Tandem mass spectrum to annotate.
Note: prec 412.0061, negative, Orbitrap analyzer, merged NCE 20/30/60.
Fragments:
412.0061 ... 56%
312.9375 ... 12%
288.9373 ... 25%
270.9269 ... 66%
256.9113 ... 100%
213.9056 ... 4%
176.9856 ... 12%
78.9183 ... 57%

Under [M-H]-, neutral M equals 412.0061 + 1.0073 = 413.0134 Da.
Allowing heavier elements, C16H17BrClN3O3 fits at -1.9 ppm (RDBE 9).
With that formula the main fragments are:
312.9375 C11H7BrClN2O2-, loss of C5H9NO
270.9269 C9H5BrClN2O-, loss of C7H11NO2
256.9113 C8H3BrClN2O-, loss of C8H13NO2
176.9856 C8H2ClN2O-, loss of C8H14BrNO2
78.9183 Br-, loss of C16H16ClN3O3; bromide
Result: Halofuginone | C16H17BrClN3O3 | O=C(CC1NCCCC1O)Cn1cnc2cc(Br)c(Cl)cc2c1=O
Biosynthetic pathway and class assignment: Alkaloids > Anthranilic acid alkaloids > Quinazoline alkaloids
What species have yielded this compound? Hydrangea febrifuga
